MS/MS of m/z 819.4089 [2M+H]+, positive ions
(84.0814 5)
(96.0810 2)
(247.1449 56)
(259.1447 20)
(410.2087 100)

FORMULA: C23H27N3O4
FRAGMENTS: 410.2087 C23H28N3O4+, 259.1447 C15H19N2O2+, 247.1449 C14H19N2O2+, 84.0814 C5H10N+
DIAGNOSTIC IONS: 84.0814 = tetrahydropyridinium (piperidine type)
GROUPS: amide; methoxy; tertiary amine; benzene ring; piperidine
SMILES: COc1ccccc1NC(=O)CN1CCCCC1C(=O)Nc1ccc2c(c1)CCO2
INSTRUMENT: Bruker timsTOF Pro 2
COLLISION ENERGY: 20/40/60 eV combined
CCS: 273.8
